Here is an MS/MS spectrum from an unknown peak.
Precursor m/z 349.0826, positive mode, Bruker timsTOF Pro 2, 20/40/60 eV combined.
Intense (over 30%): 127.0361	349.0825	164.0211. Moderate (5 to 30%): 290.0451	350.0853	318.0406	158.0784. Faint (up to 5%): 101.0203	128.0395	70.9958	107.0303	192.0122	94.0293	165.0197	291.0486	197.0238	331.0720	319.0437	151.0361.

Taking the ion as [M+H]+, the neutral mass is 349.0826 - 1.0073 = 348.0753 Da.
Taking C17H14F2N2O2S from the 118 candidates at 10 ppm (+2.6 ppm error, RDBE 11).
Top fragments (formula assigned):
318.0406 C16H10F2NO2S+, loss of methylamine (CH5N)
158.0784 C8H10F2N+, loss of C9H5NO2S
127.0361 C7H5F2+, loss of C10H10N2O2S
Fragment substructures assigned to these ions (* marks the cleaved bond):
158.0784 *N(C)Cc1ccc(F)c(F)c1
127.0361 *Cc1ccc(F)c(F)c1
Conclusion: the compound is CN(Cc1ccc(F)c(F)c1)C(=O)Cc1csc(-c2ccoc2)n1, formula C17H14F2N2O2S.
